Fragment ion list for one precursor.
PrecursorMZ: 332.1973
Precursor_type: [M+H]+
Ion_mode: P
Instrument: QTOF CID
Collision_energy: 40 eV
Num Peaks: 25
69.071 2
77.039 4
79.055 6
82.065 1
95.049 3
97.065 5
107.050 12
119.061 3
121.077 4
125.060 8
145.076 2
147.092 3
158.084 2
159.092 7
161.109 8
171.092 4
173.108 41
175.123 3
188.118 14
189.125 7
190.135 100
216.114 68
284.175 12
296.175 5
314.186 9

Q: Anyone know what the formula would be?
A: C18H25N3O3
Q: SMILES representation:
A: O=C(CC1(O)CCOCC1)N1Cc2ncccc2N2CCCC2C1
